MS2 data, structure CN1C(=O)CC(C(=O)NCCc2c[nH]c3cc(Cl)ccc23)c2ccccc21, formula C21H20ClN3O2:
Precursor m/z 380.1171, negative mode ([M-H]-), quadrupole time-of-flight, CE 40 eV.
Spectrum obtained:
mz Intensity
130.0659 38
132.0812 17
158.0612 100
160.0771 80
186.0557 29
193.0534 20
203.0821 39
380.1180 15
